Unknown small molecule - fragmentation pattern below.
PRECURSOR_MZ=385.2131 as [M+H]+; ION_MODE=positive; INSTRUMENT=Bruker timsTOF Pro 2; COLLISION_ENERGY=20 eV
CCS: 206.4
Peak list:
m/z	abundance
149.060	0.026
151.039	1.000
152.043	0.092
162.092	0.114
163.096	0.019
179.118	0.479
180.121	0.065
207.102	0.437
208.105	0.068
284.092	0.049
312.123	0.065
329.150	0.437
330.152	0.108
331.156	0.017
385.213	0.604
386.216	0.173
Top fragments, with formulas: 329.150 C18H21N2O4+; 312.123 C18H18NO4+; 284.092 C16H14NO4+; 207.102 C12H15O3+; 179.118 C10H15N2O+; 162.092 C10H12NO+; 151.039 C8H7O3+. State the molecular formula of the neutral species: C22H28N2O4. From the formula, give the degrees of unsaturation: 10. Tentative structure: COc1ccc(C(=O)NCc2ccc(C(=O)N(C)C)cc2)c(OCC(C)C)c1. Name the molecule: N-{[4-(dimethylcarbamoyl)phenyl]methyl}-4-methoxy-2-(2-methylpropoxy)benzamide.
